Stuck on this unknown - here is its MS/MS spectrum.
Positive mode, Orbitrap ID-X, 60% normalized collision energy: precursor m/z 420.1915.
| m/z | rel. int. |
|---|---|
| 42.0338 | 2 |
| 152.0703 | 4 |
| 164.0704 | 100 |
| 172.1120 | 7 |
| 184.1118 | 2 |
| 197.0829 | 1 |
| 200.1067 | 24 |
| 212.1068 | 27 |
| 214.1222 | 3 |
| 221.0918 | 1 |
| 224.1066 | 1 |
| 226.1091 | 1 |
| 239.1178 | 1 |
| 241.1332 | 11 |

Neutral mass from [M+H]+: 420.1915 - 1.0073 = 419.1842 Da.
There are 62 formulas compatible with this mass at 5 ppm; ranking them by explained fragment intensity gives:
C24H25N3O4 -0.7 ppm, 100%
C19H26ClN7O2 +1.4 ppm, 100%
C18H26N7O3P +1.8 ppm, 100%
C17H25N9O2S -2.3 ppm, 100%
C17H22FN9O3 +3.0 ppm, 100%
Equal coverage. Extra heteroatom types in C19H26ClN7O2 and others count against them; C24H25N3O4 stands (-0.7 ppm, RDBE 14).
Product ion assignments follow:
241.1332 C15H17N2O+, loss of C9H9NO3
212.1068 C14H14NO+, loss of C10H12N2O3
200.1067 C13H14NO+, loss of C11H12N2O3
172.1120 C12H14N+, loss of C12H12N2O4
164.0704 C9H10NO2+, loss of C15H16N2O2
152.0703 C8H10NO2+, loss of C16H16N2O2
Parts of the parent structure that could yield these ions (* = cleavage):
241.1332 *CN1CCc2[nH]c3c(C)cc(C)cc3c(=O)c2C1
212.1068 *CCc1[nH]c2c(C)cc(C)cc2c(=O)c1C*
152.0703 *Nc1ccc2c(c1)OCCO2
Assigned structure Cc1cc(C)c2[nH]c3c(c(=O)c2c1)CN(CC(=O)Nc1ccc2c(c1)OCCO2)CC3; molecular formula C24H25N3O4.
